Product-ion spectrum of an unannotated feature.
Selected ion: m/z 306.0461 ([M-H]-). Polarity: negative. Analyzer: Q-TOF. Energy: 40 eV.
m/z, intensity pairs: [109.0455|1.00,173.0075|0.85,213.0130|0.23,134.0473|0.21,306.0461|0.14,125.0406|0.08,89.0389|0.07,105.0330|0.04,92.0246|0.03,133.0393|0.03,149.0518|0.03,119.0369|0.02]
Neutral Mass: 307.0539
Precursor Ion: C12H9FN5O2S-
Formula: C12H10FN5O2S
Smiles: Cc1ccc(S(=O)(=O)Nc2nc3ncccn3n2)cc1F
